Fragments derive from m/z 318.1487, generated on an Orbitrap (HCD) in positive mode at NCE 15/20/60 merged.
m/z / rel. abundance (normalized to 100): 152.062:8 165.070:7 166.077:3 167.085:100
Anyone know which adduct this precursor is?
[M+H]+
Which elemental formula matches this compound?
C21H19NO2
Structure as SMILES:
O=C(O)c1ccc(CNCc2ccc(-c3ccccc3)cc2)cc1
